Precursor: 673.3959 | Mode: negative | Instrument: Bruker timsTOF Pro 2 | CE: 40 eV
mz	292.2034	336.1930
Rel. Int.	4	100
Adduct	[2M-H]-
Neutral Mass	337.2002
Precursor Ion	C34H53N6O8-
Fragments	336.1930 C17H26N3O4-; 292.2034 C16H26N3O2-
Formula	C17H27N3O4
Rdbe	6
Groups	carboxylic acid, amide, urea, piperidine, pyrrolidine
Smiles	CC1(C(=O)O)CCN(C(=O)C2CCCN(C(=O)N3CCCC3)C2)C1
Name	3-methyl-1-[1-(pyrrolidine-1-carbonyl)piperidine-3-carbonyl]pyrrolidine-3-carboxylic acid
